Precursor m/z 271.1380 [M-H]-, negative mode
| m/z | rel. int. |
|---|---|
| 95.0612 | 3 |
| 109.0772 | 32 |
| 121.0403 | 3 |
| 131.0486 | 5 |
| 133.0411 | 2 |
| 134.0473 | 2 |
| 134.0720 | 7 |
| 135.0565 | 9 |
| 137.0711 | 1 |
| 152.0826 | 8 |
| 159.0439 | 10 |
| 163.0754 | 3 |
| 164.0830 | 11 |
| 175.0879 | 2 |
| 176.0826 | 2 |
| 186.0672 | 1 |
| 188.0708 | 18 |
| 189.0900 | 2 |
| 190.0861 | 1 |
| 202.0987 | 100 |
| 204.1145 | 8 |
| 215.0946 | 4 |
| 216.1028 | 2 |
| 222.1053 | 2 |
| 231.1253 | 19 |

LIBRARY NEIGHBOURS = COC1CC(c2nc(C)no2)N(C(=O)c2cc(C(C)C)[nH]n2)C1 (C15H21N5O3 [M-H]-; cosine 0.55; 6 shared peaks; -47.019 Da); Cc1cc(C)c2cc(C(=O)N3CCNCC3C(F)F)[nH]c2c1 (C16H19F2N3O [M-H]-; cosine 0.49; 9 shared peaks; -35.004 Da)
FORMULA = C12H18F2N4O
SMILES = N1CCC(F)(F)C(NC(=O)c2cc(C(C)C)[nH]n2)C1
INSTRUMENT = Bruker timsTOF Pro 2
COLLISION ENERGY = 40 eV
CCS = 166.1
